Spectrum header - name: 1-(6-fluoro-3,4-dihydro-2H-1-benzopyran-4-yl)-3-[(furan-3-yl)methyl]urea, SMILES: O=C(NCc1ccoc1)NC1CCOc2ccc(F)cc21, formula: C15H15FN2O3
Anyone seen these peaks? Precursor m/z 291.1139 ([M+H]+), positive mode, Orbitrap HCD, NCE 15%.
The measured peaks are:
mz	RelativeIntensity	Annotation
73.040	0.13	C2H5N2O+
98.060	0.12	C5H8NO+
141.066	0.47	C6H9N2O2+
151.055	1.00	C9H8FO+
168.082	0.03	C9H11FNO+
291.114	0.10	C15H16FN2O3+
